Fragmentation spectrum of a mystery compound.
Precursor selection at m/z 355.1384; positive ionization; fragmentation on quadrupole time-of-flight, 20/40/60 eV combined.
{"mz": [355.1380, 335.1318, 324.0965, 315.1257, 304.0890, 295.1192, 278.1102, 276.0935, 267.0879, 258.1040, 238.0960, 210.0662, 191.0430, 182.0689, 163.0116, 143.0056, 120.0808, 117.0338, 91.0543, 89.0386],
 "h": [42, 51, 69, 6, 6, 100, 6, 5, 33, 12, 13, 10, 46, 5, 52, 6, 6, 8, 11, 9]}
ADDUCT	[M+H]+
FORMULA	C16H17F3N4O2
SMILES	CCn1cc(C(=O)Nc2cc(C(=O)NC)ccc2C)c(C(F)(F)F)n1
